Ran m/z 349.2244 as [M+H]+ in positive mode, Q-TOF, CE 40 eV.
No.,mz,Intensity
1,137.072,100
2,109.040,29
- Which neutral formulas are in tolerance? C11H28N10OS (+0.9 ppm), C18H28N4O3 (+2.8 ppm), C13H28F4N4O2 (+6.6 ppm), C11H25FN10O2 (+7.3 ppm), C15H29F5N2O (-8.3 ppm); 21 CHNOPSFCl formulas within 10 ppm
- Composition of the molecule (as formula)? C18H28N4O3
- What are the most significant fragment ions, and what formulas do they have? 137.072 C7H9N2O+; 109.040 C5H5N2O+
- Which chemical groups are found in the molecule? amide, piperidine, pyrazole
- Give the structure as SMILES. CCn1ncc(C(=O)N2CCC(CC3OCCC3C(N)=O)CC2)c1C
